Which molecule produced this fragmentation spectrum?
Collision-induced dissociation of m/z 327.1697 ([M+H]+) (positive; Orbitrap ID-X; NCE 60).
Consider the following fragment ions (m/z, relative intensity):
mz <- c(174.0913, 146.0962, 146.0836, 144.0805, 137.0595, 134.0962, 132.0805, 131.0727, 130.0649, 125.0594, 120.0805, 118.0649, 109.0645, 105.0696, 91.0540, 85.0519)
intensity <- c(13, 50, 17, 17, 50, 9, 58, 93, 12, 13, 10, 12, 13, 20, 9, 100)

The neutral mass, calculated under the [M+H]+ assumption, is 327.1697 - 1.0073 = 326.1624 Da.
Accurate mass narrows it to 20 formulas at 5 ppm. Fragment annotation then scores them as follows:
C14H23ClN6O +0.7 ppm, 87%
C13H23N6O2P +1.3 ppm, 100%
C19H22N2O3 -1.9 ppm, 100%
C12H19FN8O2 +2.8 ppm, 100%
Tie-break: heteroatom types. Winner C19H22N2O3 (-1.9 ppm, RDBE 10); runner-up C13H23N6O2P needs more element kinds.
Fragment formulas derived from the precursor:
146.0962 C10H12N+, loss of C9H11NO3
137.0595 C8H9O2+, loss of C11H14N2O
132.0805 C9H10N+, loss of C10H13NO3
131.0727 C9H9N+, loss of C10H14NO3
85.0519 C4H7NO+, loss of C15H16NO2
Explained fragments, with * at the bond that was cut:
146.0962 *CCN(C)c1ccccc1C*
137.0595 *COc1cccc(OC)c1
Annotation: COc1cccc(OCC(=O)N2CCN(C)c3ccccc3C2)c1, C19H22N2O3
